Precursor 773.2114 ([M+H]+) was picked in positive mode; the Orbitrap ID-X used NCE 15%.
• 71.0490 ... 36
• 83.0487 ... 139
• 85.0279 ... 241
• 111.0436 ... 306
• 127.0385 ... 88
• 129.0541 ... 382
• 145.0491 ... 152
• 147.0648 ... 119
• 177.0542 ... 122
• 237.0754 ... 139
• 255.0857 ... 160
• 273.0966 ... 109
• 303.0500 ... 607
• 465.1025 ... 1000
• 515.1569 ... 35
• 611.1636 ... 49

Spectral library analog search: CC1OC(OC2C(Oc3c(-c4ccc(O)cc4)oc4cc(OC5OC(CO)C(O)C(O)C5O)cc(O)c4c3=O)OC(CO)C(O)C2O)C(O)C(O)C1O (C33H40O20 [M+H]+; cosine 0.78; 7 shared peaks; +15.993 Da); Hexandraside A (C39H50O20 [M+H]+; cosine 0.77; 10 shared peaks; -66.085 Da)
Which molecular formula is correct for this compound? C33H40O21
SMILES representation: C1(O)C(O)C(Oc2c(-c3ccc(O)c(O)c3)oc3cc(OC4OC(CO)C(O)C(O)C4O)cc(O)c3c2=O)OC(C)C1OC1OC(CO)C(O)C(O)C1O
